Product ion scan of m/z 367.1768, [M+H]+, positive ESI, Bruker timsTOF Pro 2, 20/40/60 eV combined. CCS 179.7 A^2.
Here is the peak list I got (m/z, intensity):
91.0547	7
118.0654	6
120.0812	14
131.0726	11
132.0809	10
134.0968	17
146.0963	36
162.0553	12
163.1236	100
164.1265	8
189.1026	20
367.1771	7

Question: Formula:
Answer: C20H22N4O3
Question: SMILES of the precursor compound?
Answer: CN1CCN(C(=O)NCCn2c(=O)oc3ccccc32)Cc2ccccc21
